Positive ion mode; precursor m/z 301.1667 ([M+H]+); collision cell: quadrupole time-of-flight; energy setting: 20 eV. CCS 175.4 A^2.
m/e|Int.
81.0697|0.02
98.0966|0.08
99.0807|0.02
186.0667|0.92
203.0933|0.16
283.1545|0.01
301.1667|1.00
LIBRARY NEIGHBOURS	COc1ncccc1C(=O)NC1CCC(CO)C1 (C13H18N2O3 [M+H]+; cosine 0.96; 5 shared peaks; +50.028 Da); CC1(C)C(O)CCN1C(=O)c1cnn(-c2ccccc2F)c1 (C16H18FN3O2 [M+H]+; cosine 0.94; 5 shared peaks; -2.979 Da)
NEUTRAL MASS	300.1586
CANDIDATE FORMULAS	C13H21FN4O3 (-1.2 ppm), C8H22ClFN8O (+1.7 ppm), C16H20N4O2 (+2.7 ppm), C10H22F2N4O4 (-5.0 ppm), C10H25ClN4O4 (+10.0 ppm); 25 CHNOPSFCl formulas within 10 ppm
FORMULA	C16H20N4O2
GROUPS	amide, benzene ring
SMILES	Cc1nnc(-c2ccc(C(=O)NC3CCOC3(C)C)cc2)[nH]1
